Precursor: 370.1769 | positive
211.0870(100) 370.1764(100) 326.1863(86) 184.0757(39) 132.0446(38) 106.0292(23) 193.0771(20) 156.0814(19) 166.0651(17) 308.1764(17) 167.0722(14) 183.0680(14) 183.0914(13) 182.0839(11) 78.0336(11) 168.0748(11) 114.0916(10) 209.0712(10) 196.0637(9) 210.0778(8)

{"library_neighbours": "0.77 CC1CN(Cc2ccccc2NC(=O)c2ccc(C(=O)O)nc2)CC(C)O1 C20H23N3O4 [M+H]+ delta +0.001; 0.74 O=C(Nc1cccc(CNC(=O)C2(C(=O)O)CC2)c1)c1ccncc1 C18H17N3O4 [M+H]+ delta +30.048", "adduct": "[M+H]+", "formula": "C20H23N3O4", "fragments": "326.1863 C19H24N3O2+, 211.0870 C13H11N2O+, 184.0757 C12H10NO+", "name": "5-[(3-{[4-(hydroxymethyl)piperidin-1-yl]methyl}phenyl)carbamoyl]pyridine-2-carboxylic acid", "smiles": "OC(=O)c1ccc(C(=O)Nc2cccc(CN3CCC(CO)CC3)c2)cn1", "instrument": "Bruker timsTOF Pro 2", "collision_energy": "20/40/60 eV combined", "ccs": "194.1"}
